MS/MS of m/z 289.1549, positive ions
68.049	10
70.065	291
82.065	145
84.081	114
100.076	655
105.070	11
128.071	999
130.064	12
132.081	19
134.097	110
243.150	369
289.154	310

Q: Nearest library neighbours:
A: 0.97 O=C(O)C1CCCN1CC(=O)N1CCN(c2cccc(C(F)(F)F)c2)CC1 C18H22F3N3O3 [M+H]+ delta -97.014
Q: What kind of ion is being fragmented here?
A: [M+H]+
Q: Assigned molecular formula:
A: C16H20N2O3
Q: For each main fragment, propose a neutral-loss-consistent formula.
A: 243.150 C15H19N2O+, 128.071 C6H10NO2+, 100.076 C5H10NO+
Q: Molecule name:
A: (2R)-1-[2-oxo-2-(1,2,3,4-tetrahydroisoquinolin-2-yl)ethyl]pyrrolidine-2-carboxylic acid
Q: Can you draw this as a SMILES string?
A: C(=O)(O)C1CCCN1CC(=O)N1CCc2ccccc2C1
Q: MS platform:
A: Bruker timsTOF Pro 2
Q: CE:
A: 20/40/60 eV combined
Q: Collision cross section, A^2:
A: 170.8
